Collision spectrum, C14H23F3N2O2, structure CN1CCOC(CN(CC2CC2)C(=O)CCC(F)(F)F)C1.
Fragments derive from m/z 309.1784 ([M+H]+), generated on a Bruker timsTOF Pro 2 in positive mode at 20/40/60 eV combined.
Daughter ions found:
mass | norm. int. | ion
---: | ---: | ---:
309.1790 | 1.00 | C14H24F3N2O2+
114.0918 | 0.39 | C6H12NO+
255.1319 | 0.12 | C10H18F3N2O2+
112.0762 | 0.11 | C6H10NO+
210.1103 | 0.07 | C9H15F3NO+
185.1650 | 0.05 | C10H21N2O+
86.0965 | 0.05 | C5H12N+
84.0808 | 0.03 | C5H10N+
Ion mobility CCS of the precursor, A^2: 169.8
